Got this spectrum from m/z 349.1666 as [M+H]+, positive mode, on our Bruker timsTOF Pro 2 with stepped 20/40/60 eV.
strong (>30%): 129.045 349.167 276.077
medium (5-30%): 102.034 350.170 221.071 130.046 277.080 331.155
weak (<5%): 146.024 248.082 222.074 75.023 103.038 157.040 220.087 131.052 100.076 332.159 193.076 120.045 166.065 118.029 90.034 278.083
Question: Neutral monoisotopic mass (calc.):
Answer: 348.1586
Question: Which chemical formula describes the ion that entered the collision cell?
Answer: C20H21N4O2+
Question: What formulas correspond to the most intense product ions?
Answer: 331.155 C20H19N4O+, 276.077 C16H10N3O2+, 146.024 C8H4NO2+, 129.045 C8H5N2+, 102.034 C7H4N+
Question: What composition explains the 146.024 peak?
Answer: C8H4NO2+
Question: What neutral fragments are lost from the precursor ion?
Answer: H2O (water) to 331.155, C4H11N (diethylamine) to 276.077
Question: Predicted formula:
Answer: C20H20N4O2
Question: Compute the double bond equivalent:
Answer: 13
Question: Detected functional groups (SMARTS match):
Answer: amide, benzene ring
Question: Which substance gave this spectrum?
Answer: N-[3-(diethylcarbamoyl)phenyl]quinoxaline-2-carboxamide
Question: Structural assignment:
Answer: CCN(CC)C(=O)c1cccc(NC(=O)c2cnc3ccccc3n2)c1
